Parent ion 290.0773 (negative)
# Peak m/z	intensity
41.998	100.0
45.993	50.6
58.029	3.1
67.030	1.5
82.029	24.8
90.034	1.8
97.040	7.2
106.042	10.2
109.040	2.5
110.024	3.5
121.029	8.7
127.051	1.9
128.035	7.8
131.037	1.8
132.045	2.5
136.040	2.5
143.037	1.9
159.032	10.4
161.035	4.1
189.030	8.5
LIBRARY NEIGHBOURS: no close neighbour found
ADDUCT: [M-H]-
NEUTRAL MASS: 291.0855
CANDIDATE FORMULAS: C8H14ClN7O3 (-0.3 ppm), C14H14FN3OS (+1.4 ppm), C13H13N3O5 (-3.2 ppm); 16 CHNOPSFCl formulas within 5 ppm
FORMULA: C13H13N3O5
FRAGMENTS: 82.029 C4H4NO-; 45.993 NO2-; 41.998 CNO-
DIAGNOSTIC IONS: 41.998 = cyanate
GROUPS: amide; imide; nitro; benzene ring
SMILES: Cc1c(C(=O)NC2CCC(=O)NC2=O)cccc1[N+](=O)[O-]
INSTRUMENT: Orbitrap ID-X
COLLISION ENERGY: 60% (normalized)
